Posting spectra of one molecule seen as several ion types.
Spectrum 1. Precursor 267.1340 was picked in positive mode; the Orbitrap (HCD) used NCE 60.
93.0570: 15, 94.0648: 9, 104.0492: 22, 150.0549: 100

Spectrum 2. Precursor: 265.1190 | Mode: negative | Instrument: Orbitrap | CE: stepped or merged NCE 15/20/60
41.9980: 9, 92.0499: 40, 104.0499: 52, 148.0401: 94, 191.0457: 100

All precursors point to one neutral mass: 266.1267 from 267.1340 as [M+H]+, 266.1263 from 265.1190 as [M-H]-.
formula	C13H18N2O4
fragments	from the [M+H]+ precursor, 150.0549 C8H8NO2+; 104.0492 C7H6N+; 94.0648 C6H8N+; 93.0570 C6H7N+
smiles	CC(C)(C)OC(=O)NC(Cc1ccncc1)C(=O)O
